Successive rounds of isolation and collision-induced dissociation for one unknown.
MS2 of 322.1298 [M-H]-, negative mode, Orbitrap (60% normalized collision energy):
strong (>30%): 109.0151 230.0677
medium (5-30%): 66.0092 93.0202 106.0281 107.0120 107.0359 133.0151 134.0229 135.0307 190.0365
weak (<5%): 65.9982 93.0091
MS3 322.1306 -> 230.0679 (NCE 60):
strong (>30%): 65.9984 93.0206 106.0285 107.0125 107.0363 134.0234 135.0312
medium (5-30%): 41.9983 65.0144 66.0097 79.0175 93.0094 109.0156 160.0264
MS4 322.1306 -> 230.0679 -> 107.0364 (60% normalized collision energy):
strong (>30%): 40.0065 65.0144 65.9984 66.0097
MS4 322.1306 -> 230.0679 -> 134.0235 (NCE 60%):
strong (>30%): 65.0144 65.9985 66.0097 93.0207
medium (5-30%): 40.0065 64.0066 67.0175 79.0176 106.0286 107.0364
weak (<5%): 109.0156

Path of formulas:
C17H16N5O2- -(C7H8)-> C10H8N5O2- -(C6H5NO2)-> C4H3N4-
C17H16N5O2- -(C7H8)-> C10H8N5O2- -(C5H6NO)-> C5H2N4O-
FORMULA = C17H17N5O2
SMILES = O=C(c1cc(=O)n2[nH]cnc2n1)N1CCC(Cc2ccccc2)C1
